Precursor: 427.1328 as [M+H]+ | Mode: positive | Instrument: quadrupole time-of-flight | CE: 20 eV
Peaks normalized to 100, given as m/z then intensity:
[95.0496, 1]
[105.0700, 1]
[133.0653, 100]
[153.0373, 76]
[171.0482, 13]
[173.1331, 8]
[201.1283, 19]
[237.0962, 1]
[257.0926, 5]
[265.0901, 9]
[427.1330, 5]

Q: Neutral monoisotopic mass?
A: 426.1249
Q: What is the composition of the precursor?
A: C22H23N2O5S+
Q: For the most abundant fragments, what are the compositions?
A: 257.0926 C14H13N2O3+; 171.0482 C8H11O2S+; 153.0373 C8H9OS+
Q: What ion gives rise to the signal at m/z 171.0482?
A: C8H11O2S+
Q: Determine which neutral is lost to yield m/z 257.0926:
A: C8H10O2S
Q: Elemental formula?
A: C22H22N2O5S
Q: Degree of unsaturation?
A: 13
Q: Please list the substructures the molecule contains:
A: benzene ring
Q: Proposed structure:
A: Cc1ccc(S(=O)(=O)C2(c3nc(-c4ccc5c(c4)OCO5)no3)CCCC2)cc1C
